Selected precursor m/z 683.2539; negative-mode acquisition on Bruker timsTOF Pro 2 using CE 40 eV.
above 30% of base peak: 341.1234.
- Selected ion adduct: [2M-H]-
- Monoisotopic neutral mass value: 342.1304
- State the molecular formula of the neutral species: C15H17F3N4O2
- Precursor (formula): C30H33F6N8O4-
- Number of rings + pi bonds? 8
